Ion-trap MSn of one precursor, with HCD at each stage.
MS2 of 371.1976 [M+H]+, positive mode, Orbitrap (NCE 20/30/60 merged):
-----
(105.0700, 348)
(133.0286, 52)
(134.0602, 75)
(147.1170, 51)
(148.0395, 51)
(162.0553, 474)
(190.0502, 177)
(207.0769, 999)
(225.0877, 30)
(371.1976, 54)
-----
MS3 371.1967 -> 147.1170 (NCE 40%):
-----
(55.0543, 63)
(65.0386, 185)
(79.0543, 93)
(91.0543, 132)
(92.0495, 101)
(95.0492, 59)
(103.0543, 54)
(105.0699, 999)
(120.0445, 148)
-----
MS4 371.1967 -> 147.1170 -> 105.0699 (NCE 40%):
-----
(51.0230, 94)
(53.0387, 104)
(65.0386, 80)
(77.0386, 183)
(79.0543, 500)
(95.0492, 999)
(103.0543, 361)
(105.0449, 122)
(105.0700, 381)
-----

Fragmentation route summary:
C21H27N2O4+ -(C10H12N2O4)-> C11H15+ -(C3H6)-> C8H9+
{"formula": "C21H26N2O4", "smiles": "Cc1ccccc1CC(C)(C)NCC(O)c1ccc(O)c2c1OCC(=O)N2"}
